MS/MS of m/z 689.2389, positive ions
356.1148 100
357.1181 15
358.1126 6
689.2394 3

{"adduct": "[2M+Na]+", "formula": "C17H20ClN3O2", "precursor_ion": "C34H40Cl2N6NaO4+", "instrument": "Bruker timsTOF Pro 2", "collision_energy": "20 eV", "ccs": "266.1"}
